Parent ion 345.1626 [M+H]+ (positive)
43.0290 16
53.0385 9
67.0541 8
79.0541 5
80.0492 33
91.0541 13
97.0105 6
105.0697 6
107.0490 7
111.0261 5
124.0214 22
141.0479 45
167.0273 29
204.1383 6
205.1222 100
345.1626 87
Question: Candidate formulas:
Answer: C19H24N2O2S (-1.5 ppm), C14H24F4N2OS (+2.3 ppm), C17H18F2N6 (-2.3 ppm), C14H27F2O5P (-3.2 ppm), C13H30Cl2N4S (-4.4 ppm); 32 CHNOPSFCl formulas within 5 ppm
Question: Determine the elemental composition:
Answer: C19H24N2O2S
Question: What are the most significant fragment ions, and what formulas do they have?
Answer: 205.1222 C13H17O2+, 167.0273 C7H7N2OS+, 141.0479 C6H9N2S+, 124.0214 C6H6NS+, 105.0697 C8H9+, 97.0105 C5H5S+, 91.0541 C7H7+, 43.0290 CH3N2+
Question: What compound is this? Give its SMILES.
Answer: Cc1ccsc1C=NNC(=O)c1cc(C(C)C)cc(C(C)C)c1O
Question: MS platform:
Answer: Orbitrap ID-X, MSn scans merged into one pseudo-MS2
Question: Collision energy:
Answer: NCE 20/30/40/60 merged
